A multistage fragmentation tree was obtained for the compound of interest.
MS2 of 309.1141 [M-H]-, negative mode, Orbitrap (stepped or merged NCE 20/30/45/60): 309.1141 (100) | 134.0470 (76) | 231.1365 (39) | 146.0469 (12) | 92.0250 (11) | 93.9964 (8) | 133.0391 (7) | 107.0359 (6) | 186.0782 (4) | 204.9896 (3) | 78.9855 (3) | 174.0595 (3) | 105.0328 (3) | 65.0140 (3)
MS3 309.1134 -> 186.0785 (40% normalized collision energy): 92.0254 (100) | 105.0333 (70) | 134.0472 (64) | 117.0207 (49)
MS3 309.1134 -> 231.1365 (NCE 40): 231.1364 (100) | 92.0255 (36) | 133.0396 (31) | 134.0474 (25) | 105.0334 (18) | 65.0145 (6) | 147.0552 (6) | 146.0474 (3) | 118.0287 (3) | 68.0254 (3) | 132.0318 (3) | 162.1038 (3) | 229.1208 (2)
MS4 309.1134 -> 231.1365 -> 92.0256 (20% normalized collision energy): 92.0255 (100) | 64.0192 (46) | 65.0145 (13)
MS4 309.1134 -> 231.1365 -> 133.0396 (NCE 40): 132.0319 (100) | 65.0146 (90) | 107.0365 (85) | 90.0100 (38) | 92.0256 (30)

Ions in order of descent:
C12H17N6O2S- -(C3H9NO2S)-> C9H8N5-
C12H17N6O2S- -(CH2O2S)-> C11H15N6- -(C6H12N)-> C5H3N5-
Proposed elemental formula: C12H18N6O2S
Resolved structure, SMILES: N1(S(C)(=O)=O)CCC(CNc2ncnc3[nH]ncc23)CC1
Name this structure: N-[(1-methanesulfonylpiperidin-4-yl)methyl]-1H-pyrazolo[3,4-d]pyrimidin-4-amine
